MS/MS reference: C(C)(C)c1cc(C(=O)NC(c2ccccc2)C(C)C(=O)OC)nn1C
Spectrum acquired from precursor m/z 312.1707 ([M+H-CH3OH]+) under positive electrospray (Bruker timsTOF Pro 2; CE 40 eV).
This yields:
mid-size peaks [5–30 %]: m/z 115.0557, 117.0720
big peaks [> 30 %]: m/z 151.0872
CCS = 177.8
